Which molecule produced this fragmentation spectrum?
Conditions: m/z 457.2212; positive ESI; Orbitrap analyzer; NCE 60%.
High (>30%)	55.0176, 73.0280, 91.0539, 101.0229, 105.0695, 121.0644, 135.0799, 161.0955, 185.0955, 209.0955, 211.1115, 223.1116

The [M+H-H2O]+ assignment implies a neutral mass of 457.2212 + 17.0033 = 474.2245 Da.
At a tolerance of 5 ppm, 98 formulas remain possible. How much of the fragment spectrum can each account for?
C27H35FO4S +1.0 ppm, 100%
C13H35N10O5PS -1.1 ppm, 95%
C26H34O8 -1.9 ppm, 100%
Result: C26H34O8 (-1.9 ppm, RDBE 10). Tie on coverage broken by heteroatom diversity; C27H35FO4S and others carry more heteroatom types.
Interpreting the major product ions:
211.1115 C15H15O+, loss of C11H18O6
161.0955 C11H13O+, loss of C15H20O6
135.0799 C9H11O+, loss of C17H22O6
121.0644 C8H9O+, loss of C18H24O6
101.0229 C4H5O3+, loss of C22H28O4
The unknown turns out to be Methylprednisolone hemisuccinate; its formula is C26H34O8 and its SMILES is C12=CC(=O)C=CC1(C)C1C(O)CC3(C)C(CCC3(O)C(=O)COC(=O)CCC(=O)O)C1CC2C.
Is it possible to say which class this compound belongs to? Pregnane steroids
